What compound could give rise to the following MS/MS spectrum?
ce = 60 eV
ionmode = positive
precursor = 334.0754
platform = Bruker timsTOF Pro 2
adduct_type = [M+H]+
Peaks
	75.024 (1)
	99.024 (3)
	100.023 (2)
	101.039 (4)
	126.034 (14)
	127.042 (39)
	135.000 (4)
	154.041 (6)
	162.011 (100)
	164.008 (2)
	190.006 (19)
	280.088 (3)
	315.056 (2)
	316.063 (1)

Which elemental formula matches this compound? C19H12ClN3O
Structure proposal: O=C(Nc1cccc2cccnc12)c1cc(Cl)cc2cccnc12
